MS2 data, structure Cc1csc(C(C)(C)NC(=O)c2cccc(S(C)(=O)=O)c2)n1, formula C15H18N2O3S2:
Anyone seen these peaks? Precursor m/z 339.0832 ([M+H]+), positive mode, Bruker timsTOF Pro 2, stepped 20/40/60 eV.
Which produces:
MZ | 73.011 | 100.022 | 112.022 | 140.053 | 142.049 | 339.083
Rel. Int. | 0.05 | 0.03 | 0.02 | 1.00 | 0.05 | 0.03
ann | - | C4H6NS+ | - | C7H10NS+ | - | C15H19N2O3S2+
CCS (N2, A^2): 184.0
